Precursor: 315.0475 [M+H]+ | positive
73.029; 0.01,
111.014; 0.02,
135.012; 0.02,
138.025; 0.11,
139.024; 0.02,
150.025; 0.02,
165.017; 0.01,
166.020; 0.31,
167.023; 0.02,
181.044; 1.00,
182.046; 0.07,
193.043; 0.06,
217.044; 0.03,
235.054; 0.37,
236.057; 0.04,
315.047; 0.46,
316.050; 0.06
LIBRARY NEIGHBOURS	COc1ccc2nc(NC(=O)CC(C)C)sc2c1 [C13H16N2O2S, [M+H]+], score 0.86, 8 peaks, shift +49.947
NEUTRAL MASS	314.0395
CANDIDATE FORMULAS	C10H15ClO9 (-0.8 ppm), C9H15FN2O5S2 (-1.3 ppm), C12H14N2O4S2 (+2.3 ppm), C18H9F3S (+8.0 ppm); 86 CHNOPSFCl formulas within 10 ppm
FORMULA	C12H14N2O4S2
FRAGMENTS	235.054 C11H11N2O2S+; 181.044 C8H9N2OS+; 166.020 C7H6N2OS+
SMILES	C(=O)(CCS(C)(=O)=O)Nc1nc2ccc(OC)cc2s1
NAME	3-methanesulfonyl-N-(6-methoxy-1,3-benzothiazol-2-yl)propanamide
INSTRUMENT	Bruker timsTOF Pro 2
COLLISION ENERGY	20/40/60 eV combined
CCS	166.2
